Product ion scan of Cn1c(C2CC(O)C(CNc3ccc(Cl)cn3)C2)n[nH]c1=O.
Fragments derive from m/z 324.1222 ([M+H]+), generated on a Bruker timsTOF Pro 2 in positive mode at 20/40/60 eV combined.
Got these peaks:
# mass/charge;Abundance;ion
77.039;9;C6H5+
111.995;20;C5H3ClN+
141.022;62;C6H6ClN2+
150.067;9;C7H8N3O+
163.075;10;
178.098;100;C9H12N3O+
306.113;68;C14H17ClN5O+
324.123;84;C14H19ClN5O2+
CCS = 180.3
